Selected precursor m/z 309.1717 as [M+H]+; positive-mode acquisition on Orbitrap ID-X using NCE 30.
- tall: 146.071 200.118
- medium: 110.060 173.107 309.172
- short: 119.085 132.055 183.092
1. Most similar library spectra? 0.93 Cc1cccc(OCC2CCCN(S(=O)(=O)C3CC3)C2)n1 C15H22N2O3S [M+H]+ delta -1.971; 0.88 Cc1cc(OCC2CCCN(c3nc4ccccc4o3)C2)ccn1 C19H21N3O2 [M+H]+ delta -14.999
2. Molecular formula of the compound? C18H20N4O
3. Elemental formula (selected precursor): C18H21N4O+
4. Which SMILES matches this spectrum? Cc1cc(OCC2CCCN(c3cccnc3C#N)C2)ccn1
